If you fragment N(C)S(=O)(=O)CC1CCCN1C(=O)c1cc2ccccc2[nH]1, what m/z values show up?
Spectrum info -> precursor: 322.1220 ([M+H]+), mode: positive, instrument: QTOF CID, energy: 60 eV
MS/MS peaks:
large (>30%) at m/z 89.039, 116.051, 144.045.
medium (5-30%) at m/z 70.066, 84.081.
CCS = 172.4
